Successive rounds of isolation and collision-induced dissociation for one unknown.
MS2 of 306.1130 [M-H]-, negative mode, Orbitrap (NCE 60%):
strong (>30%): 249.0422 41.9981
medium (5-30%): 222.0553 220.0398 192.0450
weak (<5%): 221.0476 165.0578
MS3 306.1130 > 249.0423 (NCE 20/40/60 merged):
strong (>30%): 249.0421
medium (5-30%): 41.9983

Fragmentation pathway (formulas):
C19H16NO3- -(C4H9)-> C15H7NO3-
Which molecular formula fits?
C19H17NO3
Suggested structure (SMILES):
CC(C)(C)C(=O)Nc1ccc2c(c1)C(=O)C(=O)c1ccccc1-2
Identify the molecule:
Propanamide, N-(9,10-dihydro-9,10-dioxo-2-phenanthrenyl)-2,2-dimethyl-
